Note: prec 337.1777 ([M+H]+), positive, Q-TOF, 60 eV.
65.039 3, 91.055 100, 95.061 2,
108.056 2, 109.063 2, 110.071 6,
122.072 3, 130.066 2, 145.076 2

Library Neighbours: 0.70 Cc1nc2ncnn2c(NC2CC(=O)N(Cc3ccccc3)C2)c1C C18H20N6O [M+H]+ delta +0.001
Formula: C18H20N6O
Groups: lactam, benzene ring, pyrazole
Smiles: Cn1cc(N2CCC(Nc3cnn(Cc4ccccc4)c3)C2=O)cn1
